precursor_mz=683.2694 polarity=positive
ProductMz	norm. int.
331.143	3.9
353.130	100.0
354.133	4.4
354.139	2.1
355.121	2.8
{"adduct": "[2M+Na]+", "neutral_mass": "330.1413", "formula": "C15H23FN2O3S", "instrument": "Bruker timsTOF Pro 2", "collision_energy": "stepped 20/40/60 eV", "ccs": "236.3"}
